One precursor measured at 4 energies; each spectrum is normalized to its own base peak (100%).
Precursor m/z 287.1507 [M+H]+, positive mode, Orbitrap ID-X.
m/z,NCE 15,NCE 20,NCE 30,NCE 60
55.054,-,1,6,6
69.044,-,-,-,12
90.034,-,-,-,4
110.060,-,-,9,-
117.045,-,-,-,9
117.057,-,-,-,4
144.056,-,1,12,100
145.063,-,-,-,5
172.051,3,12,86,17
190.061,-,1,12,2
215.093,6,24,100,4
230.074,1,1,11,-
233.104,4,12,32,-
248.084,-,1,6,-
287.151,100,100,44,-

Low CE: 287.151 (C15H19N4O2+) most intense. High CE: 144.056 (C8H6N3+) most intense.
Q: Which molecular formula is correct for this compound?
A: C15H18N4O2
Q: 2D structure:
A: CC1CCOCCN1C(=O)c1ccnc(-n2cccn2)c1
